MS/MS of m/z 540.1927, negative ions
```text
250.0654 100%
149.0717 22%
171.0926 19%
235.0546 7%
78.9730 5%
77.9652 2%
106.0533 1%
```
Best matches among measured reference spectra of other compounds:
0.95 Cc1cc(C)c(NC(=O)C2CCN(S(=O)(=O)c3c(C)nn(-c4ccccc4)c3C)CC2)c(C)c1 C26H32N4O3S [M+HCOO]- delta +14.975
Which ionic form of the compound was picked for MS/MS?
[M+HCOO]-
Possible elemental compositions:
C25H35ClFN3S2 (0.0 ppm), C14H34FN7O7S2 (0.0 ppm), C25H29N5O4S (+1.0 ppm); 140 CHNOPSFCl formulas within 5 ppm
Formula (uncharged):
C25H29N5O4S
Give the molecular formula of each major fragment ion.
250.0654 C11H12N3O2S-; 235.0546 C11H11N2O2S-; 171.0926 C11H11N2-; 149.0717 C8H9N2O-; 78.9730 HNO2S-
What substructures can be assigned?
amide, sulfonamide, benzene ring, piperidine, pyrazole
Top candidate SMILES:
CC(=O)Nc1ccc(NC(=O)C2CCN(S(=O)(=O)c3c(C)nn(-c4ccccc4)c3C)CC2)cc1
Best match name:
1-[(3,5-DIMETHYL-1-PHENYL-1H-PYRAZOL-4-YL)SULFONYL]-N-(4-ACETAMIDOPHENYL)PIPERIDINE-4-CARBOXAMIDE
Instrument:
Orbitrap ID-X
Collision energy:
NCE 60%
